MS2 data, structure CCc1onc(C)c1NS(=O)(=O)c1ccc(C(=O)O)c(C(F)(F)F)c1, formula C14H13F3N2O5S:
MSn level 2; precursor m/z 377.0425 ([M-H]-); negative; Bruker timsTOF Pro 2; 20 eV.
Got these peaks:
169.011:5[C8H3F2O2-] 173.058:3 189.017:12[C8H4F3O2-] 205.012:27 207.981:28[C7H3F3O2S-] 208.989:22[C7H4F3O2S-] 252.979:100[C8H4F3O4S-] 333.053:76[C13H12F3N2O3S-] 377.041:19[C14H12F3N2O5S-]
